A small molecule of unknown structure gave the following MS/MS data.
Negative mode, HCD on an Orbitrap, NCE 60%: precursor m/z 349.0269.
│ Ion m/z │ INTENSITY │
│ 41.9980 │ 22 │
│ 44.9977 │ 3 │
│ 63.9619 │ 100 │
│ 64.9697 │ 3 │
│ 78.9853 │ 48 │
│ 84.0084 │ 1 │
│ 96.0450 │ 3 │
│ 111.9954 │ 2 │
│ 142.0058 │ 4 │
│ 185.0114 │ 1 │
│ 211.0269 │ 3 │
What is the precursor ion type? [M+HCOO]-. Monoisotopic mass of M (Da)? 304.0285. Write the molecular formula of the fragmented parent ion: C12H14ClN2O6S-. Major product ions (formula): 96.0450 C5H6NO-; 78.9853 CH3O2S-; 64.9697 HO2S-; 63.9619 O2S-; 41.9980 CNO-. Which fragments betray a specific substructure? 41.9980 = cyanate. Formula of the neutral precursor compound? C11H13ClN2O4S. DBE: 6. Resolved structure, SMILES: COc1ncc(C(=O)NC2CCS(=O)(=O)C2)cc1Cl.
